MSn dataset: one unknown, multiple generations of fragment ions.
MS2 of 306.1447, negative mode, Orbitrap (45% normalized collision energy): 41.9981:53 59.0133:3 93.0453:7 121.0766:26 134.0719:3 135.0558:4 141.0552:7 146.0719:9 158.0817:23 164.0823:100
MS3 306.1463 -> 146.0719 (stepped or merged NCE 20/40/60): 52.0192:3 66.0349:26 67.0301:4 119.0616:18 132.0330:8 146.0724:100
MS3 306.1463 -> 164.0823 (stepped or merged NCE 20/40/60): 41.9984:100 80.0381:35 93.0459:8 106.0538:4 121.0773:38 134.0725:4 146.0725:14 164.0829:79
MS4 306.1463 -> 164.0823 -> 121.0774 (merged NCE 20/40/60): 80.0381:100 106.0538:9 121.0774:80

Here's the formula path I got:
C15H20N3O4- -(C7H12O4)-> C8H8N3-
C15H20N3O4- -(C7H10O3)-> C8H10N3O- -(CHNO)-> C7H9N2-
Ion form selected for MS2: [M-H]-. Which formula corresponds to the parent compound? C15H21N3O4. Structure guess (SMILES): O=C(O)CC1(NC(=O)C2CCc3cncn3C2)CCCOC1.
